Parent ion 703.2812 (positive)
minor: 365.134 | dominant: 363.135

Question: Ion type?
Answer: [2M+Na]+
Question: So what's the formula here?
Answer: C16H24N2O4S
Question: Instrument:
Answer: Bruker timsTOF Pro 2
Question: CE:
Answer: 20/40/60 eV combined
Question: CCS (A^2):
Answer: 257.1
